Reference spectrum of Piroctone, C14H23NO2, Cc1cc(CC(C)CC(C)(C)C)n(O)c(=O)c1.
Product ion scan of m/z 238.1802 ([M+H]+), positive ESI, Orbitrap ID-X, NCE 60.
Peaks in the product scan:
{"ions": [[53.0385, 56, "C4H5+"], [57.0698, 49, "C4H9+"], [67.0540, 18], [94.0650, 78, "C6H8N+"], [95.0490, 23], [123.0678, 69, "C7H9NO+"], [139.0628, 15, "C7H9NO2+"], [140.0706, 100, "C7H10NO2+"]]}
